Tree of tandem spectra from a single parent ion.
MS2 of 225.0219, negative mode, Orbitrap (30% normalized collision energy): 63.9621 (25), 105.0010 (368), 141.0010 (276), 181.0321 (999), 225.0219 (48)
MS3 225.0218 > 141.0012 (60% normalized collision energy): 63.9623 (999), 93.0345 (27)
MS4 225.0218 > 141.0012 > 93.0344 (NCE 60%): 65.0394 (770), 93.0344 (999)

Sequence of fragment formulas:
C10H9O4S- -(C4H4O2)-> C6H5O2S- -(OS)-> C6H5O-
ADDUCT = [M-H]-
FORMULA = C10H10O4S
SMILES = O=C(O)c1ccc(S(=O)(=O)C2CC2)cc1
